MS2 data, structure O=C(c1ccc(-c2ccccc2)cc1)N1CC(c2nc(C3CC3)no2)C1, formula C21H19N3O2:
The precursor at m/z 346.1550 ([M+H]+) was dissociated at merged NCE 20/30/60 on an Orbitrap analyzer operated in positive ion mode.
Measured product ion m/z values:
152.0618 11
153.0696 37
171.0803 3
181.0647 100
346.1549 7
